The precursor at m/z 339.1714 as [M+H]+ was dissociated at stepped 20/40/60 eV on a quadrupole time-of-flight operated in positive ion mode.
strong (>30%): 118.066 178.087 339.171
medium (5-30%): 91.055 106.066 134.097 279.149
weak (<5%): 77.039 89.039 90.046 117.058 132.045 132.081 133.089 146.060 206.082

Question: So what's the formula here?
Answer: C20H22N2O3
Question: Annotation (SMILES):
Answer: COC(=O)CNc1ccc(CC(=O)N2CCCc3ccccc32)cc1
Question: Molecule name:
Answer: methyl 2-({4-[2-oxo-2-(1,2,3,4-tetrahydroquinolin-1-yl)ethyl]phenyl}amino)acetate
